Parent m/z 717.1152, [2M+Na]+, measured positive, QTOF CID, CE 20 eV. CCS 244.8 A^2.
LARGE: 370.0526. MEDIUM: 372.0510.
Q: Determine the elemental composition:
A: C17H14FNO4S
